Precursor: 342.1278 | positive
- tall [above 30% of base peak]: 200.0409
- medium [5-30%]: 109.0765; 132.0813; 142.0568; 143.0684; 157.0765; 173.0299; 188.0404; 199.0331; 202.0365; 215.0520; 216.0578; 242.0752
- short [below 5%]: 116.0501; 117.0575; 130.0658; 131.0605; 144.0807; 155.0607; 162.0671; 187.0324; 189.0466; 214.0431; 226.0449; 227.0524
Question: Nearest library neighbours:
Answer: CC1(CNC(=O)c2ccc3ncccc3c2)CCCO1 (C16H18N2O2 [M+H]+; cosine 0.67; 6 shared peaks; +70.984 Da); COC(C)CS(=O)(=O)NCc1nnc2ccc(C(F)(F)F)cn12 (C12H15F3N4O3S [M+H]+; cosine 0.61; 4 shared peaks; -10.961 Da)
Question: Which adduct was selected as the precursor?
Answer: [M+H]+
Question: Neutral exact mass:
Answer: 341.1198
Question: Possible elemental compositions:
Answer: C18H19N3O2S (+2.1 ppm), C10H23N5O4S2 (+4.0 ppm), C7H19ClF3N7O3 (+4.5 ppm), C15H17F2N3O4 (+5.3 ppm), C12H21ClF5NO2 (+7.1 ppm); 65 CHNOPSFCl formulas within 10 ppm
Question: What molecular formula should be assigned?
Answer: C18H19N3O2S
Question: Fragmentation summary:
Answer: 242.0752 C13H12N3S+, 226.0449 C12H8N3S+, 216.0578 C11H10N3S+, 200.0409 C11H8N2S+, 199.0331 C11H7N2S+, 144.0807 C10H10N+, 132.0813 C9H10N+, 117.0575 C8H7N+
Question: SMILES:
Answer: CC(OCC1CC1)C(=O)Nc1ccc(-c2cn3ccsc3n2)cc1
Question: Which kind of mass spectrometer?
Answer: Bruker timsTOF Pro 2
Question: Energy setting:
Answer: 60 eV
Question: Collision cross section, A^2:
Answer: 193.8
